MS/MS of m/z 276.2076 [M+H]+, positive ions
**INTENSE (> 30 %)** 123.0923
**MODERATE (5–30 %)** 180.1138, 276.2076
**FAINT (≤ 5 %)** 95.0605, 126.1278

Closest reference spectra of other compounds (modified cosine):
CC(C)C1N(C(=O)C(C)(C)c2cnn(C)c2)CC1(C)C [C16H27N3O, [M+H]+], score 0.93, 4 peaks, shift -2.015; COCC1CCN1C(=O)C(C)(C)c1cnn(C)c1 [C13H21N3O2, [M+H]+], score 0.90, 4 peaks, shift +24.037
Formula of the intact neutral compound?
C16H25N3O
Write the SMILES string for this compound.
Cn1cc(C(C)(C)C(=O)N2CC(C)(C)C2C2CC2)cn1
Instrument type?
Bruker timsTOF Pro 2
Which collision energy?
20 eV
CCS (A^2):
165.8
